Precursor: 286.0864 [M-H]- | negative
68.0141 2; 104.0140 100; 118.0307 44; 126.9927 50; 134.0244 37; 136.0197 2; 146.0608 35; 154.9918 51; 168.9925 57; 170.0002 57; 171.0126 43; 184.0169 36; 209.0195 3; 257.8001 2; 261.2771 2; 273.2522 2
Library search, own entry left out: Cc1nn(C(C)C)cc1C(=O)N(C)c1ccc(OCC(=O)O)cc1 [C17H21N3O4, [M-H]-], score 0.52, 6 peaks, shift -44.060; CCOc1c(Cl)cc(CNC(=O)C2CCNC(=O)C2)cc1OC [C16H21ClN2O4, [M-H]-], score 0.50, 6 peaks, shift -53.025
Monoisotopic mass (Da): 287.0924
Candidate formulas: C14H13F4NO (+1.2 ppm), C13H18ClNO4 (+4.3 ppm), C9H16F3N3O2S (+7.5 ppm); 37 CHNOPSFCl formulas within 10 ppm
Give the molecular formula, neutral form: C13H18ClNO4
Functional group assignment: carboxylic acid, methoxy, secondary amine, benzene ring, aryl chloride
Compound: 3-{[(3-chloro-5-ethoxy-4-methoxyphenyl)methyl]amino}propanoic acid
Molecular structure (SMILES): CCOc1cc(CNCCC(=O)O)cc(Cl)c1OC
Instrument: Bruker timsTOF Pro 2
Energy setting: 60 eV
CCS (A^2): 187.5
